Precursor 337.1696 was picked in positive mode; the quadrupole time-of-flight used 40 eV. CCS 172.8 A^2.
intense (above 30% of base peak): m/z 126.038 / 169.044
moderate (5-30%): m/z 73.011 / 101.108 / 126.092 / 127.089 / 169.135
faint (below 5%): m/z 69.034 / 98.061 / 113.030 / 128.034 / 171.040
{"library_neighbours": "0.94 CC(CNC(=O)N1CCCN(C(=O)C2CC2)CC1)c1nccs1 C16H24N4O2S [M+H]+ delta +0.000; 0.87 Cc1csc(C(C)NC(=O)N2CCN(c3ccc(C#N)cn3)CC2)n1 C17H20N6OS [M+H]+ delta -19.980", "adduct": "[M+H]+", "formula": "C16H24N4O2S", "smiles": "Cc1cnc(CCNC(=O)N2CCCN(C(=O)C3CC3)CC2)s1"}
